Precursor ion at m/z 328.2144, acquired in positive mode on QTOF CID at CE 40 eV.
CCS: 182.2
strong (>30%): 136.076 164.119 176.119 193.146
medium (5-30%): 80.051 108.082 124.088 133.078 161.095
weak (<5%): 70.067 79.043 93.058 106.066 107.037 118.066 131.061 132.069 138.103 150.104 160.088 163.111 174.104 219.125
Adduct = [M+H]+
Neutral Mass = 327.2059
Formula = C18H25N5O
Smiles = CCCc1[nH]ccc1C(=O)N1CCCC1c1ccc(N(C)C)nn1
